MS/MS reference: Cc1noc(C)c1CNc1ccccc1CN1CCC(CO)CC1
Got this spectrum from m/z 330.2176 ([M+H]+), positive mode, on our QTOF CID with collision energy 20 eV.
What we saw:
strong (>30%): 215.119
medium (5-30%): 116.108 118.066 174.093
weak (<5%): 132.081 173.108 330.218
